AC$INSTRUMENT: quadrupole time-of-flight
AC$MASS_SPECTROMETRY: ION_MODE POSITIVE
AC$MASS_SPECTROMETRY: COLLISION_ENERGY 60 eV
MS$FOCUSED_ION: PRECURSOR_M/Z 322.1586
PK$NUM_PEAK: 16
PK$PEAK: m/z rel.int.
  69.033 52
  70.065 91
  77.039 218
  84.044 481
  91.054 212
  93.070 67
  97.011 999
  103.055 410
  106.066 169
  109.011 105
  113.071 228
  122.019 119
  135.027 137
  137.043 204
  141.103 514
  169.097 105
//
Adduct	[M+H]+
Neutral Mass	321.1511
Precursor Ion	C16H24N3O2S+
Formula	C16H23N3O2S
Smiles	CC1(C)NC(=O)N(CCCN2CCCC2c2ccsc2)C1=O
